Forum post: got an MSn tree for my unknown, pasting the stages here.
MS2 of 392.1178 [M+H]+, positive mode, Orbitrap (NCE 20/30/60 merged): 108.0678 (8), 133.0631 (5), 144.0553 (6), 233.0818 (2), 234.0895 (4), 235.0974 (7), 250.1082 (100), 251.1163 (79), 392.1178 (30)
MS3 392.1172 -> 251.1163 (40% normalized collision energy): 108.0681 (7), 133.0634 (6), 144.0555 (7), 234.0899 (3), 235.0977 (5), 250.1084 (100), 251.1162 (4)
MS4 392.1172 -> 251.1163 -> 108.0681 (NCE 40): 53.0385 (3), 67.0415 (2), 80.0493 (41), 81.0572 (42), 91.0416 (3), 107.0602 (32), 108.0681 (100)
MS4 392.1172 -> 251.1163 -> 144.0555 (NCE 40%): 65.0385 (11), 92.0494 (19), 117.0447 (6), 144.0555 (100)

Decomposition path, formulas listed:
C20H18N5O2S+ -(C6H5O2S)-> C14H13N5+ -(C8H5N3)-> C6H8N2+
C20H18N5O2S+ -(C6H5O2S)-> C14H13N5+ -(C6H7N2)-> C8H6N3+
Formula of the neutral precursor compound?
C20H17N5O2S
Which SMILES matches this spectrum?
Nc1ccc(Nc2nc3ccccc3nc2NS(=O)(=O)c2ccccc2)cc1
